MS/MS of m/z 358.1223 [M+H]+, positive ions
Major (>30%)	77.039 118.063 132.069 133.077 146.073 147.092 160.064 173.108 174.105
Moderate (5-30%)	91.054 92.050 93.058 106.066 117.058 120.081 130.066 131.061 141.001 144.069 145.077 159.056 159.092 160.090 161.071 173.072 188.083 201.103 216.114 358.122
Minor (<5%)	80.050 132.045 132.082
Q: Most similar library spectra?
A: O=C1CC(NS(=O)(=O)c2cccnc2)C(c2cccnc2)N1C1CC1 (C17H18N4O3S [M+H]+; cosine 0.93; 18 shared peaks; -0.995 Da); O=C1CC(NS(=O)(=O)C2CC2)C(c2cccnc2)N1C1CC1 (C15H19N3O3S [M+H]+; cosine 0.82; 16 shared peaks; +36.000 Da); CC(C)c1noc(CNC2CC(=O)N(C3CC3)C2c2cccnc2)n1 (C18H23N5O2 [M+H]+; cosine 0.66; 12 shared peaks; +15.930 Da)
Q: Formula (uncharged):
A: C18H19N3O3S
Q: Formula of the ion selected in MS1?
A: C18H20N3O3S+
Q: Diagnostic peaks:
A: 77.039 = phenyl
Q: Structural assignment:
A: O=C1CC(NS(=O)(=O)c2ccccc2)C(c2cccnc2)N1C1CC1
Q: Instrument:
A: Bruker timsTOF Pro 2
Q: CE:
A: 40 eV
Q: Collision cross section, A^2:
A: 185.9
